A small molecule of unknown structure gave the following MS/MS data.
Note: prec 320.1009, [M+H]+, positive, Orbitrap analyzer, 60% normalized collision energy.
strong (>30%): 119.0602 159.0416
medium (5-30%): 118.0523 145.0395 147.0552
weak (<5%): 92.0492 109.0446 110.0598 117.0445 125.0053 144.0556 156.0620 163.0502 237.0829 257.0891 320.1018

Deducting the [M+H]+ adduct from the precursor gives 320.1009 - 1.0073 = 319.0936 Da.
32 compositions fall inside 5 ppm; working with C16H12F3N3O (+1.2 ppm; RDBE 11).
Assigned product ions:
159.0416 C8H6F3+, loss of C8H7N3O
147.0552 C8H7N2O+, loss of C8H6F3N
145.0395 C8H5N2O+, loss of C8H8F3N
119.0602 C7H7N2+, loss of C9H6F3NO
118.0523 C7H6N2+, loss of C9H7F3NO
Taken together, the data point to N-{[3-(TRIFLUOROMETHYL)PHENYL]METHYL}-1H-PYRROLO[2,3-B]PYRIDINE-3-CARBOXAMIDE (C16H12F3N3O; O=C(NCc1cccc(C(F)(F)F)c1)c1c[nH]c2ncccc12).
